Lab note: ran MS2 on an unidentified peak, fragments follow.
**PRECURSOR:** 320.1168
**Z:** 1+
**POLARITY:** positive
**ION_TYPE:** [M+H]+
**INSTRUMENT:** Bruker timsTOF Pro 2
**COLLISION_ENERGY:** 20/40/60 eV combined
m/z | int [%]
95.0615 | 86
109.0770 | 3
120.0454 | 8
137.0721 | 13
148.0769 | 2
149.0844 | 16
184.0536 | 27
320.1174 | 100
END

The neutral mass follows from [M+H]+ as 320.1168 - 1.0073 = 319.1095 Da.
Of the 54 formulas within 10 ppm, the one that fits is C16H18ClN3O2 (+2.4 ppm, RDBE 9).
The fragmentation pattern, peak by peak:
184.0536 C9H11ClNO+, loss of C7H8N2O
120.0454 C7H6NO+, loss of C9H13ClN2O
109.0770 C6H9N2+, loss of C10H10ClNO2
95.0615 C5H7N2+, loss of C11H12ClNO2
The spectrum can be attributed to 1-(8-chloro-2-methyl-3,4-dihydro-2H-1,4-benzoxazin-4-yl)-3-(1-methyl-1H-pyrazol-4-yl)propan-1-one, C16H18ClN3O2, C(=O)(CCc1cnn(C)c1)N1CC(C)Oc2c(Cl)cccc21.
